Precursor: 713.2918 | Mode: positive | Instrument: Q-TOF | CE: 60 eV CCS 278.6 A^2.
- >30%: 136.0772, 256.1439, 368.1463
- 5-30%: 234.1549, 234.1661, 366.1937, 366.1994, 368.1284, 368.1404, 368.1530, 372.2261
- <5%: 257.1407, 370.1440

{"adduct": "[2M+Na]+", "neutral_mass": "345.1511", "formula": "C18H23N3O2S", "fragments": "368.1404 C18H23N3NaO2S+; 136.0772 C8H10NO+", "rdbe": "9", "smiles": "CCNC(=O)c1ccc(NC(=O)c2cnc(C(C)(C)C)s2)c(C)c1"}
